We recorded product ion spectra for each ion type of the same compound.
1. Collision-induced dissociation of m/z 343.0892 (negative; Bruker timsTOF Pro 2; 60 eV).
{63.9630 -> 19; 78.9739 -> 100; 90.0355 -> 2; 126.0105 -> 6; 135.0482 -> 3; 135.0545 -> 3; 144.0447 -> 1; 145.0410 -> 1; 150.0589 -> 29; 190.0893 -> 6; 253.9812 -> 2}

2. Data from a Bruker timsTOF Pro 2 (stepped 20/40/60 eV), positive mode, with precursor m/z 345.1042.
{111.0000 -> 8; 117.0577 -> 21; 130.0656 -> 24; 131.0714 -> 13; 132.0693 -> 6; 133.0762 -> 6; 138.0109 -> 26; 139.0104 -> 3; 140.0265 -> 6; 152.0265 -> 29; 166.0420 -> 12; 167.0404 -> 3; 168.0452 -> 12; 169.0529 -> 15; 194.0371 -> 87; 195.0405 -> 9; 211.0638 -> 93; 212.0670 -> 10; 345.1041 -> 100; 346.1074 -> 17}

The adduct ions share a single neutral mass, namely 344.0965 from 343.0892 as [M-H]-; 344.0969 from 345.1042 as [M+H]+.
Formula: C15H21ClN2O3S
Fragments: from the [M+H]+ precursor, 211.0638 C10H12ClN2O+; 194.0371 C10H9ClNO+; 152.0265 C8H7ClN+; 138.0109 C7H5ClN+; 130.0656 C9H8N+
Smiles: CC(C)(C)CS(=O)(=O)NC1CC(=O)N(c2ccccc2Cl)C1
